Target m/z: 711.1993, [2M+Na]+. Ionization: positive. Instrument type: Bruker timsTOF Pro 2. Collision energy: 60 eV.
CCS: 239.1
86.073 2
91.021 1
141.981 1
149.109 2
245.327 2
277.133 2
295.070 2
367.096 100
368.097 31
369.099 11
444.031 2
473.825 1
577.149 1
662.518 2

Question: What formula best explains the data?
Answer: C17H17ClN4O2
Question: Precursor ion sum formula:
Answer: C34H34Cl2N8NaO4+
Question: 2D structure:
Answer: Cn1cc(Cl)c(C(=O)NC2(c3cccc(C#N)c3)CCOCC2)n1
